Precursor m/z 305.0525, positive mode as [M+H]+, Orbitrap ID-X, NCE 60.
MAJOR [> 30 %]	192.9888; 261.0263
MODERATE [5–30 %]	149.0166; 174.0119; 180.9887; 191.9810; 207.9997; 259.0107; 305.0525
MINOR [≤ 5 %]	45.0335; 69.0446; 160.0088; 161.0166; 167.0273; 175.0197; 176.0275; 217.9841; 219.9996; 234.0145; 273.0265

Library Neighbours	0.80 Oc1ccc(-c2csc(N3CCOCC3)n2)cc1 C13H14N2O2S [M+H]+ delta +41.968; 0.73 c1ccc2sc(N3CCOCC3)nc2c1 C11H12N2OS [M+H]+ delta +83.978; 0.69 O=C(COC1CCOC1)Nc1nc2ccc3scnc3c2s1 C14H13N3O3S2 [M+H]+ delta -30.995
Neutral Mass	304.0453
Formula	C13H12N4OS2
Fragments	261.0263 C11H9N4S2+, 259.0107 C11H7N4S2+, 217.9841 C9H4N3S2+, 149.0166 C7H5N2S+, 45.0335 C2H5O+
Smiles	c1cc2nsnc2cc1-c1csc(N2CCOCC2)n1
